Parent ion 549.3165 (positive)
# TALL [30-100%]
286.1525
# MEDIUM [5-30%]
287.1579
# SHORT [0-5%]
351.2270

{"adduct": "[2M+Na]+", "formula": "C14H21N3O2", "fragments": "286.1525 C14H21N3NaO2+", "smiles": "CCc1ncncc1C(=O)NCC1CCCCC1O", "instrument": "Bruker timsTOF Pro 2", "collision_energy": "20/40/60 eV combined", "ccs": "232.3"}
